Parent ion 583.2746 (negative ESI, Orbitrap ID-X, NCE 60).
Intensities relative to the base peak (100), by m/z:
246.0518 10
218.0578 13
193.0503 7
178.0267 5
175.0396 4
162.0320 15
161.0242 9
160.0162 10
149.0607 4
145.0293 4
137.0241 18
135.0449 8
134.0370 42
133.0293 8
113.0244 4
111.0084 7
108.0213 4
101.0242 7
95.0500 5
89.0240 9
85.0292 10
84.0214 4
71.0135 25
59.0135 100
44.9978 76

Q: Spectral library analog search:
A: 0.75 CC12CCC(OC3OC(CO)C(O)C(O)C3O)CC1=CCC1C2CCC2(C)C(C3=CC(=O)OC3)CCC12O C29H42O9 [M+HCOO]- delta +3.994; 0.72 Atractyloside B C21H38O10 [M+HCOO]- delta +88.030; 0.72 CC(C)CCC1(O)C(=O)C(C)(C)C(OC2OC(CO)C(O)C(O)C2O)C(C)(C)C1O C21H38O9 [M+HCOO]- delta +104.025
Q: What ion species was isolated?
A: [M+HCOO]-
Q: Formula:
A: C28H42O10
